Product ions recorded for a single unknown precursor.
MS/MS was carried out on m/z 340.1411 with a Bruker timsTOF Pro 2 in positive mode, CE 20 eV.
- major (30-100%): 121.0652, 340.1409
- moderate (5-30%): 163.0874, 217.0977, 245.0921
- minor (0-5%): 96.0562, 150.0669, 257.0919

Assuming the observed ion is [M+H]+, M is 340.1411 - 1.0073 = 339.1338 Da.
Only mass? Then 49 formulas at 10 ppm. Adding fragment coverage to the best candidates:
C12H20F3N5OS -0.7 ppm, 100%
C17H17N5O3 +2.0 ppm, 100%
C12H18ClN9O +4.5 ppm, 100%
C11H18N9O2P +5.1 ppm, 100%
C12H26ClN5S2 +5.9 ppm, 100%
Tie-break: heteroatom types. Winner C17H17N5O3 (+2.0 ppm, RDBE 12); runner-up C12H18ClN9O needs more element kinds.
How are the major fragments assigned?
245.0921 C13H13N2O3+, loss of C4H5N3
217.0977 C12H13N2O2+, loss of C5H5N3O
163.0874 C9H11N2O+, loss of C8H7N3O2
121.0652 C8H9O+, loss of C9H9N5O2; methoxybenzyl
96.0562 C4H6N3+, loss of C13H12N2O3
Candidate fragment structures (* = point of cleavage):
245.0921 *C(=O)CC(*)c1nc(Cc2ccc(OC)cc2)no1
121.0652 *Cc1ccc(OC)cc1
96.0562 *CN(*)c1cn[nH]c1
The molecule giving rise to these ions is COc1ccc(Cc2noc(C3CC(=O)N(c4cn[nH]c4)C3)n2)cc1 (C17H17N5O3).
